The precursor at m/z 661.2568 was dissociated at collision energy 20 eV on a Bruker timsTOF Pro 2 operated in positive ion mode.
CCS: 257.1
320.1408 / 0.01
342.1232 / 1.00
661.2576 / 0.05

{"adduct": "[2M+Na]+", "neutral_mass": "319.1332", "formula": "C16H18FN3O3"}
